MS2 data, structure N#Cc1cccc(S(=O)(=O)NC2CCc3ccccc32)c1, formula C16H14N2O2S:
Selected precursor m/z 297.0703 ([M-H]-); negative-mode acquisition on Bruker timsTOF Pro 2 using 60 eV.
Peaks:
# S [30-100%]
117.0461
# M [5-30%]
120.9996,118.0304,115.0311,102.0343,90.0338,77.9647
# W [0-5%]
181.0076,130.0659,115.0562,89.0270,63.9614
